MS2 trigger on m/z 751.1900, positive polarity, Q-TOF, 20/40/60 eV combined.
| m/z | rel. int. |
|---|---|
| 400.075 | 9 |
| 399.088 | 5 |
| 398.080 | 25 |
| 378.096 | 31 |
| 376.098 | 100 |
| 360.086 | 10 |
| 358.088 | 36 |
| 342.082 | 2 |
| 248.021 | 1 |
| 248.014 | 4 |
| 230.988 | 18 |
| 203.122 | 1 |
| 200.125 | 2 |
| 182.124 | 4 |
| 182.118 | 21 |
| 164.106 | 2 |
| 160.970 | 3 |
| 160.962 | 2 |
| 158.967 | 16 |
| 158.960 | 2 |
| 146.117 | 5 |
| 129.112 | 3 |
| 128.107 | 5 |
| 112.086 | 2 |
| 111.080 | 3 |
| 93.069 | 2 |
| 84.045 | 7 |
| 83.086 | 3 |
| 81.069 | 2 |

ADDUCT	[2M+H]+
FORMULA	C16H22ClNO5S
FRAGMENTS	376.098 C16H23ClNO5S+; 358.088 C16H21ClNO4S+; 182.118 C10H16NO2+
GROUPS	amide, sulfone, alcohol, benzene ring, aryl chloride
SMILES	C(NC(=O)CCS(=O)(=O)c1cccc(Cl)c1)C1(CO)CCOCC1
